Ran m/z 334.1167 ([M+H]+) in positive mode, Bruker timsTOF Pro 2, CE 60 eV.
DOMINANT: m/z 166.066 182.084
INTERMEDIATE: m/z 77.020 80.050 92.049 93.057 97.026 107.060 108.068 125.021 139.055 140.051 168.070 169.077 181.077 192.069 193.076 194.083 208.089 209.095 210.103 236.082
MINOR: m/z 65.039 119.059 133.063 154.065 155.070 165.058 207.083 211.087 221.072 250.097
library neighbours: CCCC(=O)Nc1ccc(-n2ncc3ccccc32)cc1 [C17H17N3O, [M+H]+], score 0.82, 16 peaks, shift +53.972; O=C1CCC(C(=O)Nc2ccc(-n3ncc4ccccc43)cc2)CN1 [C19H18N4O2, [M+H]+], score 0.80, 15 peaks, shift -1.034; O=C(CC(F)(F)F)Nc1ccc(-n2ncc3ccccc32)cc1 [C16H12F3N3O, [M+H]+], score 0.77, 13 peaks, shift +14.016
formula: C17H14F3N3O
smiles: O=C(CCC(F)(F)F)Nc1ccc(-n2ncc3ccccc32)cc1
